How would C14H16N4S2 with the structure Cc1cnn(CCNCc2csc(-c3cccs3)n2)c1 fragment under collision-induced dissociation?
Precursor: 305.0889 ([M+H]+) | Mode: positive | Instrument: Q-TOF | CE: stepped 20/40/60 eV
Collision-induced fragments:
mz,intensity
70.995,22
110.006,16
152.983,5
179.994,100
181.991,10
223.036,25
262.047,12
305.090,30
CCS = 171.2
